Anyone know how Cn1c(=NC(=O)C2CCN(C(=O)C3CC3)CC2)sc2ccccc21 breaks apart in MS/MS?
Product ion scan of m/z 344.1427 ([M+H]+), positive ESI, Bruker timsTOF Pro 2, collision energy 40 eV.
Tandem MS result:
m/e           intensity (%) assignment
84.081        16            C5H10N+
110.061       3             C6H8NO+
112.076       63            C6H10NO+
150.025       4             C7H6N2S+
152.108       7             C9H14NO+
165.048       100           C8H9N2S+
